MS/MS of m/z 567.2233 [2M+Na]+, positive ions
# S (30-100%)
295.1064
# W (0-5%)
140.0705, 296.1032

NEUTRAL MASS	272.1161
FORMULA	C15H16N2O3
SMILES	c1cc2c(cc1-c1noc(CC3CCCO3)n1)CCO2
INSTRUMENT	Bruker timsTOF Pro 2
COLLISION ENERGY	20/40/60 eV combined
CCS	222.7
